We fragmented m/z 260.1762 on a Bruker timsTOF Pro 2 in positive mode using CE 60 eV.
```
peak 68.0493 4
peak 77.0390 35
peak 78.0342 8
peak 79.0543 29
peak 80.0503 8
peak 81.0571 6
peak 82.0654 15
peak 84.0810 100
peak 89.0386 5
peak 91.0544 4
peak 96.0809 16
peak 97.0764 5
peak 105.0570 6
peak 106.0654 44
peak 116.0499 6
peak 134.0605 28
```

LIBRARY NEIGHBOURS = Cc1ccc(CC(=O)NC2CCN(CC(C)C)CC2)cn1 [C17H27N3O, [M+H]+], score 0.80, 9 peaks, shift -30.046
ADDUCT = [M+H]+
CANDIDATE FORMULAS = C15H21N3O (+1.8 ppm), C12H22FN3O2 (-2.6 ppm), C13H26NO2P (-4.6 ppm), C14H26ClNO (-5.3 ppm), C8H18FN9 (+7.7 ppm); 6 CHNOPSFCl formulas within 10 ppm
FORMULA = C15H21N3O
PRECURSOR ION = C15H22N3O+
FRAGMENTS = 134.0605 C8H8NO+; 106.0654 C7H8N+; 96.0809 C6H10N+; 84.0810 C5H10N+; 82.0654 C5H8N+; 79.0543 C6H7+; 78.0342 C5H4N+; 77.0390 C6H5+
DIAGNOSTIC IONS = 77.0390 = phenyl
SMILES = NC(=O)c1cccc(CN2CCN3CCCC3C2)c1
